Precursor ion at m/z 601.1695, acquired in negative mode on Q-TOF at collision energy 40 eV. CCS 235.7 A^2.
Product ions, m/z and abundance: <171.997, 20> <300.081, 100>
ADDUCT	[2M-H]-
FORMULA	C14H17ClFNO3
GROUPS	carboxylic acid, amide, benzene ring, aryl fluoride, aryl chloride
SMILES	OC(=O)CC(C)(NC(=O)c1ccc(Cl)c(F)c1)C(C)C
